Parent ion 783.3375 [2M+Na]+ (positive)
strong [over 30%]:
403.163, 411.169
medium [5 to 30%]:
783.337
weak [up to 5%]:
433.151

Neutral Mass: 380.1736
Formula: C22H24N2O4
Precursor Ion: C44H48N4NaO8+
Rdbe: 12
Instrument: Bruker timsTOF Pro 2
Collision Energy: 20 eV
Ccs: 278.6
